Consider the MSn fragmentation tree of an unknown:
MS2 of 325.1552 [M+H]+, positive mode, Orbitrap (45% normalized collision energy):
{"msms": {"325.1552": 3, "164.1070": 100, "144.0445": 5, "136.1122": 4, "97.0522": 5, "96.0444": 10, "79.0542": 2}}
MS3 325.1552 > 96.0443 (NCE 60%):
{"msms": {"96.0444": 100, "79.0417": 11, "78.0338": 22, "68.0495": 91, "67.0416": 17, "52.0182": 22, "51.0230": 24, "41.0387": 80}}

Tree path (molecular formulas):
C19H21N2O3+ -(C14H15NO2)-> C5H6NO+
1. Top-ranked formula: C19H20N2O3
2. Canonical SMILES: O=C(OC1CC2CC3CC(C1)N2CC3=O)c1c[nH]c2ccccc12
3. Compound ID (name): dolasetron
